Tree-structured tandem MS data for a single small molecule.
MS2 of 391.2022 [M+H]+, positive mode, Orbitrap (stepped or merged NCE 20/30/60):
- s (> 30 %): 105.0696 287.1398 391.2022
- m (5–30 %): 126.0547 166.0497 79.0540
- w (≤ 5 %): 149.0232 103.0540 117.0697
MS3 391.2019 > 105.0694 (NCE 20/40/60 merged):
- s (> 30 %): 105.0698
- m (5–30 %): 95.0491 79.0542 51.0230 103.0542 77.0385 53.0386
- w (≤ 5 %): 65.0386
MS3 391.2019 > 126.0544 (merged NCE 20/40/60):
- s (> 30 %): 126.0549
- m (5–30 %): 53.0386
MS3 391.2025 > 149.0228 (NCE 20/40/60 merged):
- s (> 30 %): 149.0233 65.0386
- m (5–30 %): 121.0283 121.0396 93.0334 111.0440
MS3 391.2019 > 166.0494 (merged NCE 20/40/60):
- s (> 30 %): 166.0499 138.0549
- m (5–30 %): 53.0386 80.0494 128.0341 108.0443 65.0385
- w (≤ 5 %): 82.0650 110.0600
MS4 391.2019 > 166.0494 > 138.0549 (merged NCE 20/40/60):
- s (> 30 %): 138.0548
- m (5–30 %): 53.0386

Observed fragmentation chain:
C24H27N2O3+ -(C16H18N2O3)-> C8H9+
C24H27N2O3+ -(C18H19NO)-> C6H8NO2+
C24H27N2O3+ -(C16H22N2)-> C8H5O3+
C24H27N2O3+ -(C16H19N)-> C8H8NO3+ -(CO)-> C7H8NO2+
formula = C24H26N2O3
smiles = Cc1ccc(COc2cn(CC(=O)NCCc3ccccc3)c(C)cc2=O)cc1
